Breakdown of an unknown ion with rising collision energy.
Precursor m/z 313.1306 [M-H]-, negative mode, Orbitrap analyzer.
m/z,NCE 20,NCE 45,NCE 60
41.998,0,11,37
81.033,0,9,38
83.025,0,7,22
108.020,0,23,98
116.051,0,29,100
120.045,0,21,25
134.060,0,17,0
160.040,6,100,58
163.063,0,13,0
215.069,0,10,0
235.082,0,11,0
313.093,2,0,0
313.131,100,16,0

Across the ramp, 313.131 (C16H17N4O3-) is the base peak at the low end and 116.051 (C8H6N-) at the high end.
FORMULA	C16H18N4O3
SMILES	n1cc(NC(=O)CNC(=O)c2ccccc2)cn1C1CCOC1
